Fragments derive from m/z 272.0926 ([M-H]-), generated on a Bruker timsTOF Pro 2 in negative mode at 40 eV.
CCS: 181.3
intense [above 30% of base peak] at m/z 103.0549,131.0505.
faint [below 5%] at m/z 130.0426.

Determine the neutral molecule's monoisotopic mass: 273.1001. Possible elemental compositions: C15H15NO4 (-0.8 ppm), C8H15N7O2S (-3.4 ppm), C8H12F5N5 (-5.2 ppm), C13H14F3NO2 (+8.1 ppm); 26 CHNOPSFCl formulas within 10 ppm. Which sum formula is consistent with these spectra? C15H15NO4. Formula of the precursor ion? C15H14NO4-. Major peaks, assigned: 131.0505 C9H7O-; 103.0549 C8H7-. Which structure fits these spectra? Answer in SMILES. Cc1c(C(=O)N2CCC(C(=O)O)C2)oc2ccccc12.
